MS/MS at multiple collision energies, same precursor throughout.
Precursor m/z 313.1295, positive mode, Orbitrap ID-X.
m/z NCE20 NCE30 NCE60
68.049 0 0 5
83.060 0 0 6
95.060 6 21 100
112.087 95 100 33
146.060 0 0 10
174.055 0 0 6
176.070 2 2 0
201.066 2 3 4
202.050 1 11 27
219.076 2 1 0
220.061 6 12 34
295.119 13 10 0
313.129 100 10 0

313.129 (C16H17N4O3+) is most intense at low collision energy but is overtaken by 95.060 (C5H7N2+) at high collision energy.
Adduct: [M+H]+. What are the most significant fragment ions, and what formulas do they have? 295.119 C16H15N4O2+, 202.050 C11H8NO3+, 146.060 C9H8NO+, 112.087 C5H10N3+, 95.060 C5H7N2+. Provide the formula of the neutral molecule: C16H16N4O3. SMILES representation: COc1ccc2c(=O)c(C(=O)NCCc3cnc[nH]3)c[nH]c2c1.
